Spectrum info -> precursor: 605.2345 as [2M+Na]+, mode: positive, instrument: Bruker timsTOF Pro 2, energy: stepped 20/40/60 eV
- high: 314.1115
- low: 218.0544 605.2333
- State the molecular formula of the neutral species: C14H17N3O4
- In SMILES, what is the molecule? CCOC(=O)c1cn(C)nc1NC(=O)c1oc(C)cc1C
